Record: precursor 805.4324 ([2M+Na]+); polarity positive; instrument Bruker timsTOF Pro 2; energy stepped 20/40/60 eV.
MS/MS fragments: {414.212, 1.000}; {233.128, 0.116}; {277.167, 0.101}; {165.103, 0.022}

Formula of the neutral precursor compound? C19H29N5O4. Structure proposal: CC1(Cn2cc(C(=O)N3CCCCC3COC(=O)N3CCCC3)nn2)COC1.
